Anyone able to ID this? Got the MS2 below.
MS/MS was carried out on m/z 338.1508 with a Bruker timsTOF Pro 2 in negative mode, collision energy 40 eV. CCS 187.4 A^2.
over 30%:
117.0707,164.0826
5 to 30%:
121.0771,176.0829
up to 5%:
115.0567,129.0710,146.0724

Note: [M-H]- assumed; M = 338.1508 + 1.0073 = 339.1581 Da.
Within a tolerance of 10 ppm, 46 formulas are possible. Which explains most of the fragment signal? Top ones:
C19H21N3O3 -0.6 ppm, 100%
C14H22ClN7O +1.9 ppm, 100%
C15H17N9O +7.3 ppm, 100%
C17H18FN7 -7.9 ppm, 100%
The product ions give C19H21N3O3 and C15H17N9O the same support; formula: C19H21N3O3 (-0.6 ppm, RDBE 11).
My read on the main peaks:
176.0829 C9H10N3O-, loss of C10H10O2
164.0826 C8H10N3O-, loss of C11H10O2
121.0771 C7H9N2-, loss of C12H11NO3
117.0707 C9H9-, loss of C10H11N3O3
What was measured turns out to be O=C(O)C1CN(C(=O)c2n[nH]c3c2CCCC3)CC1c1ccccc1, i.e. C19H21N3O3.
